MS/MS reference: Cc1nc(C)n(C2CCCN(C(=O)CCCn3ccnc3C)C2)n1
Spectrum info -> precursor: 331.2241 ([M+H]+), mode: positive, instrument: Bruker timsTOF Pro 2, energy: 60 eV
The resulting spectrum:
152.1080:100
124.0765:32
110.0612:55
98.0607:24
92.0498:16
84.0811:23
82.0657:22
82.0291:35
